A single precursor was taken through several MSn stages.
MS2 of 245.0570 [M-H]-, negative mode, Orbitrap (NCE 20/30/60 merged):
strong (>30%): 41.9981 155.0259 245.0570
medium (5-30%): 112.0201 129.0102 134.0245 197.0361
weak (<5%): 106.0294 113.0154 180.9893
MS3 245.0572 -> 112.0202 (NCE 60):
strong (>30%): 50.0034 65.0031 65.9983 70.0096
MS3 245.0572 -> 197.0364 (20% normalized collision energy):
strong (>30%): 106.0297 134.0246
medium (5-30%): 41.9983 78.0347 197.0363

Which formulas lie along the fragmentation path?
C9H10FN2O5- -(CH4O2)-> C8H6FN2O3-
Chemical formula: C9H11FN2O5
Identity: floxuridine
Best-matching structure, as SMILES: O=c1[nH]c(=O)n(C2CC(O)C(CO)O2)cc1F
